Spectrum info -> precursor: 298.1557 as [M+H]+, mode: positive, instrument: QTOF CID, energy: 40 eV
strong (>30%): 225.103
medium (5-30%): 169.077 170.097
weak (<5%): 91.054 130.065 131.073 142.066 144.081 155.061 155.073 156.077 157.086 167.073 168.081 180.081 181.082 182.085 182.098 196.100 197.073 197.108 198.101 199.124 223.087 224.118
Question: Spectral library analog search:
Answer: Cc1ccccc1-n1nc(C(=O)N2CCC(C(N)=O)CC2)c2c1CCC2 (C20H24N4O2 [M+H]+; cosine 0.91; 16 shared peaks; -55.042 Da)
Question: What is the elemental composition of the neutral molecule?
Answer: C17H19N3O2
Question: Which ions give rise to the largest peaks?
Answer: 225.103 C14H13N2O+; 197.108 C13H13N2+; 182.085 C12H10N2+; 169.077 C11H9N2+
Question: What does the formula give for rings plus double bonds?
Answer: 10
Question: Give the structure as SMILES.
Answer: Cc1ccccc1-n1nc(C(=O)N2CCOC2)c2c1CCC2
